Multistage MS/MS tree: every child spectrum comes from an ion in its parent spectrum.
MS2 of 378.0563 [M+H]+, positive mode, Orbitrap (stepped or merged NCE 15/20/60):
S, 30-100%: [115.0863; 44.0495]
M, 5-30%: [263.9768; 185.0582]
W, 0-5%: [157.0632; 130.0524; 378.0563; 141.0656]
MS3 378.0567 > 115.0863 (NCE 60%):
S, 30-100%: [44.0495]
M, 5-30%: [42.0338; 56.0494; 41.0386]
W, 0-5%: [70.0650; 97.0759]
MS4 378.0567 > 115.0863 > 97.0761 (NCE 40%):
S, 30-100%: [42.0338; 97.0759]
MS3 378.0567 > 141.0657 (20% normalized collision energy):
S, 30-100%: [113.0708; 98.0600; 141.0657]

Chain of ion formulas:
C15H17BrN5O2+ -(C10H6BrN3O)-> C5H11N2O+ -(H2O)-> C5H9N2+
C15H17BrN5O2+ -(C9H8BrN3)-> C6H9N2O2+
formula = C15H16BrN5O2
smiles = c1(-n2cc(NC(=O)NC3CCN(C)C3=O)cn2)ccccc1Br
